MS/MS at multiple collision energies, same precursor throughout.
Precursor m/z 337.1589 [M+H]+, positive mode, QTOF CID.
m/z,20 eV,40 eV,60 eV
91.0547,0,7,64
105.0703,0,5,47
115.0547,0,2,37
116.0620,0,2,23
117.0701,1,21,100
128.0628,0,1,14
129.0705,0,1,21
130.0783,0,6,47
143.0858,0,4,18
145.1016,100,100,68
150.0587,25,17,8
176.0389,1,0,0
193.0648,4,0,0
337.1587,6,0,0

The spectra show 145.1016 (C11H13+) as the strongest signal at low energy, with 117.0701 (C9H9+) taking its place at high energy.
{"fragments": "150.0587 C5H12NO2S+, 145.1016 C11H13+, 143.0858 C11H11+, 130.0783 C10H10+, 129.0705 C10H9+, 128.0628 C10H8+, 117.0701 C9H9+, 116.0620 C9H8+", "formula": "C17H24N2O3S", "smiles": "CC1CS(=O)(=O)CCN1C(=O)NC1CCCCc2ccccc21"}
